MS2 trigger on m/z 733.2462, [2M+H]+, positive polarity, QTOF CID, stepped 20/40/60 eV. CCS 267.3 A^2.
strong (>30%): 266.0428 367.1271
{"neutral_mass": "366.1191", "formula": "C18H17F3N2O3", "name": "N-(oxan-4-yl)-4-{[5-(trifluoromethyl)pyridin-2-yl]oxy}benzamide", "smiles": "O=C(NC1CCOCC1)c1ccc(Oc2ccc(C(F)(F)F)cn2)cc1"}
